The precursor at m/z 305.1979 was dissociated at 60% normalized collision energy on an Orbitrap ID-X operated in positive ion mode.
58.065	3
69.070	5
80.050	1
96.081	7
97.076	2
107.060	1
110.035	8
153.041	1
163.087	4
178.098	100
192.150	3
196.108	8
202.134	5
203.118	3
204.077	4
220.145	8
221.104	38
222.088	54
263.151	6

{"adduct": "[M+H]+", "candidate_formulas": "C9H24N10S (0.0 ppm), C13H25FN4O3 (-1.5 ppm), C16H24N4O2 (+2.3 ppm), C14H29N2O3P (-3.1 ppm), C16H32OS2 (+3.8 ppm); 6 CHNOPSFCl formulas within 5 ppm", "formula": "C16H24N4O2", "fragments": "263.151 C13H19N4O2+, 221.104 C10H13N4O2+, 204.077 C10H10N3O2+, 69.070 C5H9+", "class": "Organoheterocyclic compounds > Imidazopyrimidines > Purines and purine derivatives", "smiles": "c1(C2CCCC2)nc2c([nH]1)c(=O)n(CCC)c(=O)n2CCC"}
